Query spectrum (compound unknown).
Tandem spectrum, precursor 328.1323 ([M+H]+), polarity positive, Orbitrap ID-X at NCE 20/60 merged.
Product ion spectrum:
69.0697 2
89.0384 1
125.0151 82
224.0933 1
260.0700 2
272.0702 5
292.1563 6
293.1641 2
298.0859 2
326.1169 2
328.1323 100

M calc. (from [M+H]+): 328.1323 - 1.0073 = 327.1250 Da
Mass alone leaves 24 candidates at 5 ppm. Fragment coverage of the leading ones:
C17H18ClN5 -0.2 ppm, 100%
C15H14FN7O +1.9 ppm, 93%
C14H19ClFN5O -3.6 ppm, 93%
C17H18ClN5 explains m/z 292.1563 as C17H18N5+, a fragment for which C15H14FN7O has no subformula.
Going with C17H18ClN5 here - most fragments fit it, -0.2 ppm off, RDBE 11.
Explaining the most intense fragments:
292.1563 C17H18N5+, loss of hydrogen chloride (ClH)
272.0702 C13H11ClN5+, loss of C4H8
125.0151 C7H6Cl+, loss of C10H13N5; chlorobenzyl
Structural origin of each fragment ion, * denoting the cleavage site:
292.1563 *c1ccc(Cn2ncc3c(N4CCCCC4)ncnc32)cc1
125.0151 *Cc1ccc(Cl)cc1
So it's Clc1ccc(Cn2ncc3c(N4CCCCC4)ncnc32)cc1, which fits C17H18ClN5.
